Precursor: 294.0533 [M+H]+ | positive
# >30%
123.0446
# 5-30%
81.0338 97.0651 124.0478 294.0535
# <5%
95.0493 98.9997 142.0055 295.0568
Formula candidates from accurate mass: C14H12ClNO4 (+1.8 ppm), C11H13ClFNO5 (-2.1 ppm), C5H11ClF3N7S (+7.8 ppm), C6H17FN3O3PS2 (+9.3 ppm); 59 CHNOPSFCl formulas within 10 ppm. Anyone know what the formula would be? C14H12ClNO4. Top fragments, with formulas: 123.0446 C7H7O2+; 97.0651 C6H9O+; 81.0338 C5H5O+. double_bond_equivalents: 9. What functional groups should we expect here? carboxylic acid; amide; benzene ring; furan; aryl chloride. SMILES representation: Cc1cc(C(=O)Nc2ccc(C(=O)O)c(Cl)c2)c(C)o1. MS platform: Bruker timsTOF Pro 2. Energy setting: 20/40/60 eV combined. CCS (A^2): 169.9.
